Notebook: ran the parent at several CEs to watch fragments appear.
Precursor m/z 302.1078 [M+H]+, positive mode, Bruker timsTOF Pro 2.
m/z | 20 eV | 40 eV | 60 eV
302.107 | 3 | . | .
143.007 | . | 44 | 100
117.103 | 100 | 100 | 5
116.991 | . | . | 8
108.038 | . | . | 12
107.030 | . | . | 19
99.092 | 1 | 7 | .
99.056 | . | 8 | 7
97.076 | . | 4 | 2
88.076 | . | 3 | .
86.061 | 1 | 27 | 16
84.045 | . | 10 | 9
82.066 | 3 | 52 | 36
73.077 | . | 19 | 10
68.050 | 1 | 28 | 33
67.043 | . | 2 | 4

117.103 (C5H13N2O+) is most intense at low collision energy but is overtaken by 143.007 (C7H5ClF+) at high collision energy.
Question: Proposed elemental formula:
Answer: C13H17ClFN3O2
Question: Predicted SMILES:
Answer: N1CC(O)C(N(C)C(=O)NCc2c(F)cccc2Cl)C1
